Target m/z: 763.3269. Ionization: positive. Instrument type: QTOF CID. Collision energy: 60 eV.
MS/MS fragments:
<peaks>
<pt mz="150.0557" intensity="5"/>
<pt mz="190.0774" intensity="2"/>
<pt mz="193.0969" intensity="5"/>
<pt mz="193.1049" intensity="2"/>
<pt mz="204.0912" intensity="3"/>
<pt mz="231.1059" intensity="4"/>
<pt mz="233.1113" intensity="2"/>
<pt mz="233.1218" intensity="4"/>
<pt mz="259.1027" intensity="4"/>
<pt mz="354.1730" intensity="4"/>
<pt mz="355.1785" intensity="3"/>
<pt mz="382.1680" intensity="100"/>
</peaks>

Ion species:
[2M+H]+
Ion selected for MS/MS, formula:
C40H41F2N10O4+
Note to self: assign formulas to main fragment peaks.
354.1730 C19H21FN5O+, 193.0969 C10H13N2O2+
Elemental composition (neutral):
C20H20FN5O2
Identify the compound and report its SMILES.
O=C(c1onc2c1CCCC2)N1CCn2c(Cc3cccc(F)c3)nnc2C1
